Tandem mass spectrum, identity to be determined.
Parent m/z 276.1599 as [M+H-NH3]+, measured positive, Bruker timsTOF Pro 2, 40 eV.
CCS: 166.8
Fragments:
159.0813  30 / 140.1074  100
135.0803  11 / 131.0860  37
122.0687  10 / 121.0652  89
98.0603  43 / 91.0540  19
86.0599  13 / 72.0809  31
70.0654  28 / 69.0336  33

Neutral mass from [M+H-NH3]+: 276.1599 + 16.0193 = 292.1792 Da.
Within 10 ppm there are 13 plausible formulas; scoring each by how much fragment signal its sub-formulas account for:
C9H24N8OS -0.7 ppm, 83%
C16H24N2O3 +1.6 ppm, 98%
C10H25N6O2P +5.2 ppm, 89%
C9H21FN8O2 +6.9 ppm, 98%
Equal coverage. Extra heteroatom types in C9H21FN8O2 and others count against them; C16H24N2O3 stands (+1.6 ppm, RDBE 6).
Explaining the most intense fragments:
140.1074 C8H14NO+, loss of C8H8O2
131.0860 C10H11+, loss of C6H11NO3
121.0652 C8H9O+, loss of C8H13NO2
98.0603 C5H8NO+, loss of C11H14O2
69.0336 C4H5O+, loss of C12H17NO2
Explained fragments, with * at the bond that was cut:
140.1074 *CCCC(=O)NCC(*)(C)C
121.0652 *COc1ccc(C)cc1
98.0603 *CC(C)(C)C(N)=O
This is N-(2-carbamoyl-2,2-dimethylethyl)-4-(4-methylphenoxy)butanamide (C16H24N2O3): Cc1ccc(OCCCC(=O)NCC(C)(C)C(N)=O)cc1
